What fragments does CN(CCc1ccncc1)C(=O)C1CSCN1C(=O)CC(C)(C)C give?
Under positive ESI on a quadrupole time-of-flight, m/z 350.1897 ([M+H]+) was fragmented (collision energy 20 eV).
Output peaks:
major (30-100%): 350.190 [C18H28N3O2S+], 214.090 [C10H16NO2S+], 106.065 [C7H8N+] | moderate (5-30%): 252.118 [C12H18N3OS+], 245.132 [C11H21N2O2S+], 186.096 [C9H16NOS+], 147.059 [C5H11N2OS+], 88.022 [C3H6NS+] | minor (0-5%): 99.081 [C6H11O+]
